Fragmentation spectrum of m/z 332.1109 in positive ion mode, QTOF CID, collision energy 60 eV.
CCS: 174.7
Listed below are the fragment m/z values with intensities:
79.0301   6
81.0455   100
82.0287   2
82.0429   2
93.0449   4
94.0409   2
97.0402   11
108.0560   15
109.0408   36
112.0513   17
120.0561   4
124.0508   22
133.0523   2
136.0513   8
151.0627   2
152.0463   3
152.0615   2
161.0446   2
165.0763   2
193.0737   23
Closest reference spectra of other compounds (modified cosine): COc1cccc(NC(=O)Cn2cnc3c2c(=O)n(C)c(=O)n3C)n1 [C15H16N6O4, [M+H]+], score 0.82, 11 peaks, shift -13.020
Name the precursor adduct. [M+H]+
Molecular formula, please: C13H13N7O4
Hydrogen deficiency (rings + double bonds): 11
Give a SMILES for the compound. Cn1c(=O)c2c(ncn2CC(=O)Nc2ccc(O)nn2)n(C)c1=O
